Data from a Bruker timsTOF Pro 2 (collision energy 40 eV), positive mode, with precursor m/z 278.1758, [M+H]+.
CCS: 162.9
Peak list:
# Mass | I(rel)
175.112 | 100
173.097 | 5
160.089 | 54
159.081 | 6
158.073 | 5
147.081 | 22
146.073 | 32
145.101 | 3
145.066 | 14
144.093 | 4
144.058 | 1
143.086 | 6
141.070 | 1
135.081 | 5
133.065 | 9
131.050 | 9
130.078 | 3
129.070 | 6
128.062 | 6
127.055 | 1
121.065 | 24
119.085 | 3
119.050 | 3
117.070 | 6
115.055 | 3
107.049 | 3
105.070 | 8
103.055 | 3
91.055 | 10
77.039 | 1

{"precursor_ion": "C16H24NO3+", "formula": "C16H23NO3", "groups": "amide; methoxy; benzene ring", "smiles": "COc1ccc2c(c1)CCCC2CNC(=O)C(C)OC"}
